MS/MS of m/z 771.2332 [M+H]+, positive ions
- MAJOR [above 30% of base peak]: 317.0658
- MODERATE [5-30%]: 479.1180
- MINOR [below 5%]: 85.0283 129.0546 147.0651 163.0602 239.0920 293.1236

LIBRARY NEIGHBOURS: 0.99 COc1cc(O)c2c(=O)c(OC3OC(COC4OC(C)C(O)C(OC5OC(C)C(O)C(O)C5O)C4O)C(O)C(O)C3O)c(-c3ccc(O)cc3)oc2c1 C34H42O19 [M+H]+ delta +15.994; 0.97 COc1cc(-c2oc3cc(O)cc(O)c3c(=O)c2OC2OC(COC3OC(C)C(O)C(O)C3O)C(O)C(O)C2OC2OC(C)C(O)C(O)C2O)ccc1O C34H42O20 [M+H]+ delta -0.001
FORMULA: C34H42O20
PRECURSOR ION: C34H43O20+
CLASS: Flavonoid glycosides
NP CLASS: Shikimates and Phenylpropanoids; Flavonoids
SMILES: Oc1cc(OC)cc2oc(-c3ccc(O)c(O)c3)c(OC3OC(COC4OC(C)C(O)C(OC5OC(C)C(O)C(O)C5O)C4O)C(O)C(O)C3O)c(=O)c12
NAME: Xanthorhamnin
MAIN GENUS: Rhamnus
INSTRUMENT: Orbitrap ID-X
COLLISION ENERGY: NCE 15%
